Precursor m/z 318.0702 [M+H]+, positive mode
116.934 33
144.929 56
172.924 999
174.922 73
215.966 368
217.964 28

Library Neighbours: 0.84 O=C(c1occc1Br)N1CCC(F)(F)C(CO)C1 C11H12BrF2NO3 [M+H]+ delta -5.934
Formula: C13H20BrNO3
Fragments: 215.966 C7H7BrNO2+; 172.924 C5H2BrO2+; 144.929 C4H2BrO+
Rdbe: 4
Name: 5-bromo-N-(2-methoxyethyl)-N-(pentan-3-yl)furan-3-carboxamide
Smiles: CCC(CC)N(CCOC)C(=O)c1coc(Br)c1
Instrument: Bruker timsTOF Pro 2
Collision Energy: 40 eV
Ccs: 162.5
